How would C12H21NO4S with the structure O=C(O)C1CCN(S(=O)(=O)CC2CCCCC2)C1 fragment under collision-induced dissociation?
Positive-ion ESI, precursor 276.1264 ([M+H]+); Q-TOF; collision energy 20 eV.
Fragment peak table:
MZ,I(rel),annotation
70.0651,0.12,C4H8N+
97.1018,0.63,C7H13+
98.0601,0.11,C5H8NO+
116.0711,0.24,C5H10NO2+
162.0226,1.00,C5H8NO3S+
230.1213,0.14,C11H20NO2S+
258.1162,0.80,C12H20NO3S+
276.1258,0.08,C12H22NO4S+
CCS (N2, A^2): 161.5
